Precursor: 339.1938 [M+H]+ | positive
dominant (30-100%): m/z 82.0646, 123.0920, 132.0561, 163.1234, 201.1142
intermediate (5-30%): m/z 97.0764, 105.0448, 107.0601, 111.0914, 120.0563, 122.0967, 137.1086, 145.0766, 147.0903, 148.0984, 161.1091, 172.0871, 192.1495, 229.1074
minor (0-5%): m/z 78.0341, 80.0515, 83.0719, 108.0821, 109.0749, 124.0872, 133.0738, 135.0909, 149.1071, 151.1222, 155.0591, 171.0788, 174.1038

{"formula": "C18H22N6O", "fragments": "201.1142 C11H13N4+, 163.1234 C10H15N2+, 132.0561 C7H6N3+, 123.0920 C7H11N2+, 82.0646 C5H8N+", "smiles": "Cc1nn(C)c(C)c1C1CCCN1Cc1nc(-c2cccnc2)no1", "instrument": "Bruker timsTOF Pro 2", "collision_energy": "40 eV", "ccs": "173.0"}
